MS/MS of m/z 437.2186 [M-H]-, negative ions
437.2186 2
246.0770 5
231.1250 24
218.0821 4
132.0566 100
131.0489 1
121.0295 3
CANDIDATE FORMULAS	C23H34O8 (+1.2 ppm), C24H30N4O4 (-1.9 ppm), C18H34F4O7 (+4.1 ppm), C27H32ClFN2 (+4.7 ppm); 58 CHNOPSFCl formulas within 5 ppm
FORMULA	C24H30N4O4
FRAGMENTS	231.1250 C12H15N4O-, 132.0566 C7H6N3-
SMILES	CCCC(NC(=O)Cc1ccc(OCC)c(OCC)c1)C(=O)Nc1nc2ccccc2[nH]1
NAME	N-(1H-1,3-BENZODIAZOL-2-YL)-2-[2-(3,4-DIETHOXYPHENYL)ACETAMIDO]PENTANAMIDE
INSTRUMENT	Orbitrap ID-X, MSn scans merged into one pseudo-MS2
COLLISION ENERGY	stepped or merged NCE 20/30/40/60
